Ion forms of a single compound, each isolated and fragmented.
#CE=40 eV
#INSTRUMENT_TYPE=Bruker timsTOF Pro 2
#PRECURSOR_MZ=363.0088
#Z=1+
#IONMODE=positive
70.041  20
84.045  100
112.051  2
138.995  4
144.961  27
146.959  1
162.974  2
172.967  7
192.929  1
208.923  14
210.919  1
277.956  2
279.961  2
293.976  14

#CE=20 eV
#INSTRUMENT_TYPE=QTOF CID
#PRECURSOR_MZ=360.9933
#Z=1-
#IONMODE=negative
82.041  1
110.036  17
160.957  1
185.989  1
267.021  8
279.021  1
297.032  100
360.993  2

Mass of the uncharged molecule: 362.0015 from 363.0088 as [M+H]+; 362.0006 from 360.9933 as [M-H]-.
1. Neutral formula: C12H12Cl2N4O3S
2. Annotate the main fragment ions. from the [M+H]+ precursor, 293.976 C10H10Cl2NO3S+, 208.923 C6H3Cl2O2S+, 144.961 C6H3Cl2+, 84.045 C4H6NO+, 70.041 C2H4N3+
3. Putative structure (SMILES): O=S(=O)(c1cc(Cl)cc(Cl)c1)N1CCOCC1c1nc[nH]n1
